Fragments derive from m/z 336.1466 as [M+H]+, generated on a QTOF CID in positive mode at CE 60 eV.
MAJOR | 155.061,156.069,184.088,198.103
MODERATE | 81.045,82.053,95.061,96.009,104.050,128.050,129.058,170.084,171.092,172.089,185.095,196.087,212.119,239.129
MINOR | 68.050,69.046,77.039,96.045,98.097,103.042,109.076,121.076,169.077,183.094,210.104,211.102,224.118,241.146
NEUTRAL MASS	335.1382
FORMULA	C18H17N5O2
GROUPS	amide; aniline nitrogen; benzene ring; piperazine; pyrimidine
SMILES	O=C(c1ccon1)N1CCN(c2ccnc(-c3ccccc3)n2)CC1
